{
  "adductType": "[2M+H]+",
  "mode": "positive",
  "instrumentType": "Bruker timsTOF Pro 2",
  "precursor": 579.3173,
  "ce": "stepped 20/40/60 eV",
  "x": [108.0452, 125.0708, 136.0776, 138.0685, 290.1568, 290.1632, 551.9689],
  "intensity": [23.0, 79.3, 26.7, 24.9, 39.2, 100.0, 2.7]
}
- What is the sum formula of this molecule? C14H19N5O2
- Give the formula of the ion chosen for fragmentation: C28H39N10O4+
- Assign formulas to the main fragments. 290.1632 C14H20N5O2+, 136.0776 C8H10NO+, 125.0708 C6H9N2O+
- Inferred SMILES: CCOc1ncccc1CNC(=O)Nc1c(C)n[nH]c1C
